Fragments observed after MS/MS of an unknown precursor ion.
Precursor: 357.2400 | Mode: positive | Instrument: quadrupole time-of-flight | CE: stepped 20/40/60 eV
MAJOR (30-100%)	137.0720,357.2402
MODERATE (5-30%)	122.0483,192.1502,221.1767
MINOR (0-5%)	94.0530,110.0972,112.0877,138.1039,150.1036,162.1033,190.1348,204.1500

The [M+H]+ assignment implies a neutral mass of 357.2400 - 1.0073 = 356.2327 Da.
Formula: C19H28N6O, +0.7 ppm, RDBE 9 (one of 28 candidates at 10 ppm).
Fragments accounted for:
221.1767 C12H21N4+, loss of C7H8N2O
192.1502 C11H18N3+, loss of C8H11N3O
137.0720 C7H9N2O+, loss of C12H20N4
It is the C19H28N6O compound drawn as CC(C)c1n[nH]c(C2CN(C(=O)c3cc(C(C)C)[nH]n3)CC2C2CC2)n1.
